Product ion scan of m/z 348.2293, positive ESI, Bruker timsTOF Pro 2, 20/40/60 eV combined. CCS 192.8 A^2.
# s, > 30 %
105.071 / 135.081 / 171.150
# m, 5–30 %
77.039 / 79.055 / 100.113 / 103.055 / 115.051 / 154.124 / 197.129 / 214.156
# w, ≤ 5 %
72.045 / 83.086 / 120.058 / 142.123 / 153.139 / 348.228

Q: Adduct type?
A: [M+H]+
Q: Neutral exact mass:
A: 347.2209
Q: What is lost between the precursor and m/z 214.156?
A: C9H10O
Q: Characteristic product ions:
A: 77.039 = phenyl
Q: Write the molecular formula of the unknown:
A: C19H29N3O3
Q: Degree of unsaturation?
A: 7
Q: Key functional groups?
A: amide, methoxy, urea, benzene ring
Q: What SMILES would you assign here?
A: COc1ccccc1C(C)NC(=O)NCCC(=O)NC1CCCCC1
